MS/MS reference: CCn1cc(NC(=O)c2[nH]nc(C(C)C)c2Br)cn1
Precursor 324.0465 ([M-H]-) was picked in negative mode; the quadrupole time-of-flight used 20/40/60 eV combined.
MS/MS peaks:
over 30% at m/z 324.0460 [C12H15BrN5O-],186.9876 [C6H8BrN2-],78.9188 [Br-].
5 to 30% at m/z 117.9291.
